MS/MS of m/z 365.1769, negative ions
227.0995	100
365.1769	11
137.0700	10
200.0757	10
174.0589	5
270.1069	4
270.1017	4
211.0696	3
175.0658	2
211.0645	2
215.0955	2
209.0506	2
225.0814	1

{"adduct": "[M-H]-", "candidate_formulas": "C14H20F2N10 (+0.4 ppm), C10H25F3N6O5 (+0.9 ppm), C21H31FS2 (-2.6 ppm), C23H26O4 (+2.9 ppm), C21H23FN4O (-3.9 ppm); 61 CHNOPSFCl formulas within 10 ppm", "formula": "C21H23FN4O", "fragments": "270.1069 C15H13FN3O-; 227.0995 C14H12FN2-; 211.0696 C13H8FN2-; 200.0757 C12H9FN2-; 174.0589 C10H7FN2-", "smiles": "Cc1ccn(C)c1C(=O)N1CCCCC1c1nc(-c2cccc(F)c2)c[nH]1", "name": "1-(1,3-dimethyl-1H-pyrrole-2-carbonyl)-2-[4-(3-fluorophenyl)-1H-imidazol-2-yl]piperidine", "instrument": "Bruker timsTOF Pro 2", "collision_energy": "40 eV", "ccs": "191.2"}
